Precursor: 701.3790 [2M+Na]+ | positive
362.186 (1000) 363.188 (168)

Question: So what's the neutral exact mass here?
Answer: 339.1947
Question: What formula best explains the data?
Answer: C20H25N3O2
Question: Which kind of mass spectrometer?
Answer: Bruker timsTOF Pro 2
Question: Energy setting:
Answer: 60 eV
Question: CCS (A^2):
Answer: 272.2
